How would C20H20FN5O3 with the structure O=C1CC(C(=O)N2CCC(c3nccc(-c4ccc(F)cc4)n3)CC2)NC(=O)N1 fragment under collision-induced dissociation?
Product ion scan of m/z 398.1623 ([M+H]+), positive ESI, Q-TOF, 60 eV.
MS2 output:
- ≤ 5 %: 338.131 [C19H17FN3O2+]; 292.125 [C18H15FN3+]; 258.140 [C15H17FN3+]; 211.067 [C13H8FN2+]; 188.075 [C11H9FN2+]; 82.029 [C4H4NO+]
- 5–30 %: 256.125 [C15H15FN3+]; 239.098 [C15H12FN2+]; 215.098 [C13H12FN2+]; 201.083 [C12H10FN2+]; 175.067 [C10H8FN2+]; 121.045; 110.024 [C5H4NO2+]
- > 30 %: 241.114 [C15H14FN2+]; 227.097 [C14H12FN2+]; 226.090; 225.083 [C14H10FN2+]; 213.082 [C13H10FN2+]; 212.075
